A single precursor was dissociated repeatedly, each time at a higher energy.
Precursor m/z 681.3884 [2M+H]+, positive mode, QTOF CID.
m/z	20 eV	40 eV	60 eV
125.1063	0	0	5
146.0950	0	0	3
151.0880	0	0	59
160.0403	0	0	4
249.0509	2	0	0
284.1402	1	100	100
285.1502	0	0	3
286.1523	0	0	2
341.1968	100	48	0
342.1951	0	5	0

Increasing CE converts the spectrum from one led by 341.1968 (C19H25N4O2+) to one led by 284.1402 (C16H18N3O2+).
1. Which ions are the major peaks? 341.1968 C19H25N4O2+, 284.1402 C16H18N3O2+, 151.0880 C8H11N2O+
2. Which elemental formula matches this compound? C19H24N4O2
3. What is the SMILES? C1(NC(=O)c2ccc(CNC(=O)c3c(C)n[nH]c3C(C)C)cc2)CC1
